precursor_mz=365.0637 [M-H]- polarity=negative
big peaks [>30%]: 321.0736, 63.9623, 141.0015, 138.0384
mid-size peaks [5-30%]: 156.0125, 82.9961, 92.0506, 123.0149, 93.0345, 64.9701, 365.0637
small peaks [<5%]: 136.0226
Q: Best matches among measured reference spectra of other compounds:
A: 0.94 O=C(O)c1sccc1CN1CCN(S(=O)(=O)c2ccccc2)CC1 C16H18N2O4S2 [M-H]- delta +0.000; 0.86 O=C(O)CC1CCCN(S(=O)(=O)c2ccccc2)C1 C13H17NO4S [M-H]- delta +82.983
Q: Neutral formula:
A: C16H18N2O4S2
Q: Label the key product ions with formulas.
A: 321.0736 C15H17N2O2S2-, 156.0125 C6H6NO2S-, 141.0015 C6H5O2S-, 138.0384 C7H8NS-, 63.9623 O2S-
Q: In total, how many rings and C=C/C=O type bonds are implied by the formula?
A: 9
Q: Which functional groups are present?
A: carboxylic acid, tertiary amine, sulfonamide, benzene ring, piperazine, thiophene
Q: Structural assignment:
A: C1CN(C(C(=O)O)c2ccsc2)CCN1S(=O)(=O)c1ccccc1
Q: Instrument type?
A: Orbitrap ID-X, MSn scans merged into one pseudo-MS2
Q: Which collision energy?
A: merged NCE 15/20/40/60
